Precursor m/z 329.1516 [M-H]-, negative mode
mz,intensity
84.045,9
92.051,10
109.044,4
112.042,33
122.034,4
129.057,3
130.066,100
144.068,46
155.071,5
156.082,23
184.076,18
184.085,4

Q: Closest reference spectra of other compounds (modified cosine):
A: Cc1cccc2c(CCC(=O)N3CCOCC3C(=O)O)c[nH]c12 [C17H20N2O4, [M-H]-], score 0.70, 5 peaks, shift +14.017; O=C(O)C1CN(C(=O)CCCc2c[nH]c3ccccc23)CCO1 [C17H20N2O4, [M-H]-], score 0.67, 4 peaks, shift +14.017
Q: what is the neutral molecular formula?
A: C18H22N2O4
Q: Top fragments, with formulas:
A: 184.076 C12H10NO-, 156.082 C11H10N-, 155.071 C8H11O3-, 144.068 C6H10NO3-, 130.066 C9H8N-, 112.042 C5H6NO2-, 92.051 C6H6N-, 84.045 C4H6NO-
Q: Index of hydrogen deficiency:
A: 9
Q: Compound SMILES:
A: COC1CC(C(=O)O)N(C(=O)CCc2c[nH]c3c(C)cccc23)C1
Q: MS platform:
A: Bruker timsTOF Pro 2
Q: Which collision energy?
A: 60 eV
Q: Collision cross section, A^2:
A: 184.9
